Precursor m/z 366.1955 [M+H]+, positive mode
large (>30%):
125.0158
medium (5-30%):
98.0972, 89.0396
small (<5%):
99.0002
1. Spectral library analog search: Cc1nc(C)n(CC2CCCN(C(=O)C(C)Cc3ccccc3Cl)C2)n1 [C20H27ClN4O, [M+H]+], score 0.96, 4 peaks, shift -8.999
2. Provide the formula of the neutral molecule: C19H28ClN3O2
3. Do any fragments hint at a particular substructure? 125.0158 = chlorobenzyl
4. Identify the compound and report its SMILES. CC(O)C1CCN(C(=O)NC2CCN(Cc3ccc(Cl)cc3)CC2)C1
5. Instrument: Bruker timsTOF Pro 2
6. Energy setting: 60 eV
